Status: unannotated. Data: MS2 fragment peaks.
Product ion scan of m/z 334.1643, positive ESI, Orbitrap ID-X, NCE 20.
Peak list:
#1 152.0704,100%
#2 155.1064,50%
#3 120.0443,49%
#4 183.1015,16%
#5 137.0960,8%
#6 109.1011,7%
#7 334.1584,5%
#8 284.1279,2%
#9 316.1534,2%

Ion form [M+H]+; neutral M computed as 334.1643 - 1.0073 = 333.1570.
Mass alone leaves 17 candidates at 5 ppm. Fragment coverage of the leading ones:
C16H25F2NO2S -1.1 ppm, 100%
C12H24N5O4P +1.3 ppm, 99%
C18H23NO5 -1.8 ppm, 99%
C11H20FN7O4 +2.8 ppm, 98%
C11H23N7O3S -3.9 ppm, 99%
Tie-break: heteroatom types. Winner C18H23NO5 (-1.8 ppm, RDBE 8); runner-up C16H25F2NO2S needs more element kinds.
So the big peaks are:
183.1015 C10H15O3+, loss of C8H9NO2
155.1064 C9H15O2+, loss of C9H9NO3
152.0704 C8H10NO2+, loss of C10H14O3
137.0960 C9H13O+, loss of C9H11NO4
120.0443 C7H6NO+, loss of C11H18O4
109.1011 C8H13+, loss of C10H11NO5
Bond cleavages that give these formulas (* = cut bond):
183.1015 *C(=O)C1CCC(C)(C(=O)O)C1(C)C
155.1064 *C1CCC(C)(C(=O)O)C1(C)C
152.0704 *Nc1ccccc1C(=O)OC
109.1011 *C1CCC(*)(C)C1(C)C
The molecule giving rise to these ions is COC(=O)c1ccccc1NC(=O)C1CCC(C)(C(=O)O)C1(C)C (C18H23NO5).
